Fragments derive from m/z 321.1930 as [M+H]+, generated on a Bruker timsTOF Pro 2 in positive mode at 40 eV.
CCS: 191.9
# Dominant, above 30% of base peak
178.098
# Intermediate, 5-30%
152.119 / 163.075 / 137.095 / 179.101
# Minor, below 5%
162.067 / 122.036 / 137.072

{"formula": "C16H24N4O3", "smiles": "CC(C)(C)c1ncc(NC(=O)NC2CCC(C(=O)O)CC2)cn1"}
